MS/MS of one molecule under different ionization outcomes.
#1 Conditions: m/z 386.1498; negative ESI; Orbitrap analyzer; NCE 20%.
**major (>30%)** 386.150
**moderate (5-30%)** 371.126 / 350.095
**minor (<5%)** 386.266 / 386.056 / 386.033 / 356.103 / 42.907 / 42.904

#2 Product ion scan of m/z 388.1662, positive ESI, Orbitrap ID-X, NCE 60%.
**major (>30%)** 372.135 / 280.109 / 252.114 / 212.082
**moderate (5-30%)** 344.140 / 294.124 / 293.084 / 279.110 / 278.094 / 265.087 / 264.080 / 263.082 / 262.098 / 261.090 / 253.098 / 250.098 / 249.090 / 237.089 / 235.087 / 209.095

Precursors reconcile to 387.1571 from 386.1498 as [M-H]-, 387.1589 from 388.1662 as [M+H]+.
Formula: C23H21N3O3
Fragments: from the [M-H]- precursor, 371.126 C22H17N3O3-
Smiles: c1c(Oc2ccccc2)ccc(Nc2ncnc3cc(OC)c(OC)cc23)c1C
Name: APS-2-79
